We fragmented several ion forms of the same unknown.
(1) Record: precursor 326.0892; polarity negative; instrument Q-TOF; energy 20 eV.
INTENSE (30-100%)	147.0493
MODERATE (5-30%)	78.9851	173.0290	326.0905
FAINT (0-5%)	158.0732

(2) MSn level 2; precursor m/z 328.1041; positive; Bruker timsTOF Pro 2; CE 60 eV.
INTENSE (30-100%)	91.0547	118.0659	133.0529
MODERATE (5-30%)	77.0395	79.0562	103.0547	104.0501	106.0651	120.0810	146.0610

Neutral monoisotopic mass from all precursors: 327.0965 from 326.0892 as [M-H]-; 327.0968 from 328.1041 as [M+H]+.
{"formula": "C15H21NO3S2", "fragments": "from the [M+H]+ precursor, 133.0529 C8H7NO+, 120.0810 C8H10N+, 118.0659 C8H8N+, 104.0501 C7H6N+, 91.0547 C7H7+", "smiles": "CSCc1cccc(NC(=O)CS(=O)(=O)C2CCCC2)c1"}
